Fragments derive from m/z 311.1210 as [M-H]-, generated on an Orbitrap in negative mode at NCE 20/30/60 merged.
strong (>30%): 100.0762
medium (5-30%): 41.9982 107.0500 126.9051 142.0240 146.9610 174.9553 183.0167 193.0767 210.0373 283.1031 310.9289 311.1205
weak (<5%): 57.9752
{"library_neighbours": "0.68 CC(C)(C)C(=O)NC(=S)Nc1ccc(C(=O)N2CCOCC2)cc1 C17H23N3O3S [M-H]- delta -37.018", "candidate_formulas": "C11H17FN8S (+0.6 ppm), C10H24N4O3S2 (-2.3 ppm), C18H20N2OS (-4.4 ppm); 23 CHNOPSFCl formulas within 5 ppm", "formula": "C18H20N2OS", "fragments": "283.1031 C17H17NOS-, 210.0373 C13H8NS-, 100.0762 C5H10NO-, 57.9752 CNS-, 41.9982 CNO-", "groups": "amide; aniline nitrogen; benzene ring", "name": "N-(1,2-dihydroacenaphthylen-5-ylcarbamothioyl)-3-methylbutanamide", "smiles": "C(=S)(NC(=O)CC(C)C)Nc1ccc2c3c(cccc13)CC2"}
